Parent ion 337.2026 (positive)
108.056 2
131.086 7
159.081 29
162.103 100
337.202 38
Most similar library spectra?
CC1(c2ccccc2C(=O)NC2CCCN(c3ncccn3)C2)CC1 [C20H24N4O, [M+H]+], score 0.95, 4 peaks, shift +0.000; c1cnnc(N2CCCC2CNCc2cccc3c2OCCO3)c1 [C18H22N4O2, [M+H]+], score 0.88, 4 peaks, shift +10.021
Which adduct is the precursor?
[M+H]+
What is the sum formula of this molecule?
C20H24N4O
Note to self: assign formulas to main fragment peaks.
162.103 C9H12N3+, 159.081 C11H11O+, 131.086 C10H11+
Does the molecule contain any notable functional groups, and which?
amide; benzene ring; piperidine; pyrimidine
Identify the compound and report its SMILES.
Cc1ccc(C2CC2)c(C(=O)NC2CCCN(c3ncccn3)C2)c1
Instrument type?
Bruker timsTOF Pro 2
Collision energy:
20 eV
Collision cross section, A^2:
181.6
